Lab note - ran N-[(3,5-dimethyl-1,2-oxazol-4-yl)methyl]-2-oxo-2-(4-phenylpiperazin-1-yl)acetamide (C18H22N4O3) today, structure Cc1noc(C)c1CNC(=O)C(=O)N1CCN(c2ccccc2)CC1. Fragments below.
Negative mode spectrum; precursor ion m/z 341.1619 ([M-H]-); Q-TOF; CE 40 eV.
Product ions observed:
106.066	999	C7H8N-
96.046	163	C5H6NO-
159.093	162	C10H11N2-
92.050	72	C6H6N-
161.110	51	C10H13N2-
81.046	34	C4H5N2-
123.056	24	C6H7N2O-
